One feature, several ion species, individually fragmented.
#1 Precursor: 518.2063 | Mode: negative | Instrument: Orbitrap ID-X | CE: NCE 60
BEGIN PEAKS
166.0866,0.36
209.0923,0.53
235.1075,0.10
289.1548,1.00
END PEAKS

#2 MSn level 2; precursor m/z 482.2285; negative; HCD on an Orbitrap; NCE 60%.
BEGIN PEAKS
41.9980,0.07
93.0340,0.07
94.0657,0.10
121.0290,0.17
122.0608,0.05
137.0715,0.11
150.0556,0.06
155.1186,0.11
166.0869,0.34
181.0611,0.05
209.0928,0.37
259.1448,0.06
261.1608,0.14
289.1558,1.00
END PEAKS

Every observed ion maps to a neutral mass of 483.2369 from 518.2063 as [M+Cl]-; 483.2358 from 482.2285 as [M-H]-.
Anyone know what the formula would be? C26H33N3O6. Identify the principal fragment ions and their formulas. from the [M+Cl]- precursor, 289.1548 C16H21N2O3-, 209.0923 C10H13N2O3-, 166.0866 C9H12NO2-. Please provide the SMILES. CCOC(=O)c1c(C)[nH]c(C(=O)N2CCC(C(C)C(=O)NCc3ccc4c(c3)OCO4)CC2)c1C.
